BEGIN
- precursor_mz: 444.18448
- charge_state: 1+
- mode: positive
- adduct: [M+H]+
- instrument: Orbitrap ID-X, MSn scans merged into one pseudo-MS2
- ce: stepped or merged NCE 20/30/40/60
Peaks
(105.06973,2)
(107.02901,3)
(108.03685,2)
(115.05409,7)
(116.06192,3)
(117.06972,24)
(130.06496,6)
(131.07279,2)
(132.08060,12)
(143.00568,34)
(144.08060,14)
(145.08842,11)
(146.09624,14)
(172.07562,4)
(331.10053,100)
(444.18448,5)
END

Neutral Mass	443.1776
Precursor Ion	C24H28ClFN3O2+
Fragments	331.10053 C18H17ClFN2O+, 146.09624 C10H12N+, 145.08842 C10H11N+, 144.08060 C10H10N+, 143.00568 C7H5ClF+, 132.08060 C9H10N+, 117.06972 C9H9+, 115.05409 C9H7+
Formula	C24H27ClFN3O2
Rdbe	12
Groups	amide, tertiary amine, benzene ring, piperidine, aryl fluoride, aryl chloride
Smiles	O=C(CN1CCc2ccccc2C1C(=O)N1CCCCC1)NCc1ccc(F)cc1Cl
Name	N-[(2-CHLORO-4-FLUOROPHENYL)METHYL]-2-[1-(PIPERIDINE-1-CARBONYL)-1,2,3,4-TETRAHYDROISOQUINOLIN-2-YL]ACETAMIDE
